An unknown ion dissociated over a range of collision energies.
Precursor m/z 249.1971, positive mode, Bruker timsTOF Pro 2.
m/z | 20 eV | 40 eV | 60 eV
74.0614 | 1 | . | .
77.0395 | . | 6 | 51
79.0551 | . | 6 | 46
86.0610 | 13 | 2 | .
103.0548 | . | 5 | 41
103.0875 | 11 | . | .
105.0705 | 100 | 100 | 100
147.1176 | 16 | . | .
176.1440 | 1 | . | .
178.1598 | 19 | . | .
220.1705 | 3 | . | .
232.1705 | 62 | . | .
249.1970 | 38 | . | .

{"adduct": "[M+H]+", "fragments": "232.1705 C15H22NO+; 178.1598 C12H20N+; 147.1176 C11H15+; 105.0705 C8H9+; 103.0875 C4H11N2O+; 103.0548 C8H7+; 86.0610 C4H8NO+; 79.0551 C6H7+", "formula": "C15H24N2O", "smiles": "CCC(Cc1ccc(C)cc1)N(C)C(=O)CCN"}
